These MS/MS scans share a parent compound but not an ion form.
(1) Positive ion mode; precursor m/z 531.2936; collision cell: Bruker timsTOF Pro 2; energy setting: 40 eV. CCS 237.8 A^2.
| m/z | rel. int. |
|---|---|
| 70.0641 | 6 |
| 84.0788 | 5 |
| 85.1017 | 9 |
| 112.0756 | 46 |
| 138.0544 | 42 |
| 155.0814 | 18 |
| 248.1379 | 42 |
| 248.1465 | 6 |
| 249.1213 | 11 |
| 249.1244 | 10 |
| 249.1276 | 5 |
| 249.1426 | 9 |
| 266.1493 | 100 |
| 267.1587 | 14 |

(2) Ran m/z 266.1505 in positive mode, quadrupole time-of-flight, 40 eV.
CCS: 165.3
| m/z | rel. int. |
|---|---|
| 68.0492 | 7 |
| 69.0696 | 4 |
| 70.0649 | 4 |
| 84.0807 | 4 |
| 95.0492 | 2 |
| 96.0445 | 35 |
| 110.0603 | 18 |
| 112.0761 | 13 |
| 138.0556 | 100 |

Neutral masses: 265.1432 from 531.2936 as [2M+H]+, 265.1432 from 266.1505 as [M+H]+.
Give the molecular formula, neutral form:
C13H19N3O3
Annotated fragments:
from the [M+H]+ precursor, 138.0556 C7H8NO2+; 112.0761 C6H10NO+; 110.0603 C6H8NO+; 96.0445 C5H6NO+; 68.0492 C4H6N+
Structure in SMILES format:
O=C(NC1CCC(=O)NC1C)c1nc(CC)oc1C
